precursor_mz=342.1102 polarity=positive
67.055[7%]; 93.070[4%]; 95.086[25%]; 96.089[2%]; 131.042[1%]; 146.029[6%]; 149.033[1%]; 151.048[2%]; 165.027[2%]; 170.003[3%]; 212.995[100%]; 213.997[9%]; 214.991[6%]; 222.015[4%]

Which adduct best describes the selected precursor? [M+H]+
What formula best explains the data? C12H18F3N3O3S
Which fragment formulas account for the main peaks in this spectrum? 212.995 C5H4F3N2O2S+, 95.086 C7H11+, 93.070 C7H9+, 67.055 C5H7+
How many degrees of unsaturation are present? 4
Contained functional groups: sulfonamide, pyrazole, trifluoromethyl
Propose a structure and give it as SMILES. n1(C)cc(S(=O)(=O)NCC2CCC(C)(C)O2)c(C(F)(F)F)n1
Which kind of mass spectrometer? Bruker timsTOF Pro 2
CE: 40 eV
CCS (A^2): 167.5
